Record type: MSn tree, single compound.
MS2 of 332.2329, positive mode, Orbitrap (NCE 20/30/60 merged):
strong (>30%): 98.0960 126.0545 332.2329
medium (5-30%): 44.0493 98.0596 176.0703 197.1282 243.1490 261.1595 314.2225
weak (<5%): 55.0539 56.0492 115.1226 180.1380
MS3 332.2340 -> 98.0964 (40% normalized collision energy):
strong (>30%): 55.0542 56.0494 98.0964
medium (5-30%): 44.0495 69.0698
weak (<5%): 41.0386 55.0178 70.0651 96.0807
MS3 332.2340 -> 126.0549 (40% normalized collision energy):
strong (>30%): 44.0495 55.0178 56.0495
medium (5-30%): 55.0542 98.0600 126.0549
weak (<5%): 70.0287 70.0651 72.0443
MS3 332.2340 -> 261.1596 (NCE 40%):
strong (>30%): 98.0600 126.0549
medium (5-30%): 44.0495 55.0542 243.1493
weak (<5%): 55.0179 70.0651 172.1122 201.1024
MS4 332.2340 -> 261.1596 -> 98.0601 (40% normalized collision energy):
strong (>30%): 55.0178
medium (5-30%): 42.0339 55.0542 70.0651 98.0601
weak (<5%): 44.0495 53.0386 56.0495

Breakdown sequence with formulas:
C19H30N3O2+ -(C13H18N2O2)-> C6H12N+
C19H30N3O2+ -(C13H22N2)-> C6H8NO2+
C19H30N3O2+ -(C4H9N)-> C15H21N2O2+ -(C10H13NO)-> C5H8NO+
Adduct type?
[M+H]+
Formula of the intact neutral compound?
C19H29N3O2
Structure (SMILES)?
N1(CCNC(=O)CCC(=O)Nc2ccc(C(C)C)cc2)CCCC1
